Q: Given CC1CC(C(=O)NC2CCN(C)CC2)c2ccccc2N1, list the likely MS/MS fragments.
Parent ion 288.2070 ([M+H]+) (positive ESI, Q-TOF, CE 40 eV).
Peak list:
146.0971[1.00] = C10H12N+, 148.0621[0.19] = C8H8N2O+, 98.0965[0.18] = C6H12N+, 131.0732[0.10] = C9H9N+, 118.0653[0.05] = C8H8N+, 136.0616[0.03] = C7H8N2O+, 70.0652[0.03] = C4H8N+, 130.0653[0.03] = C9H8N+, 117.0578[0.03] = C8H7N+
CCS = 169.4
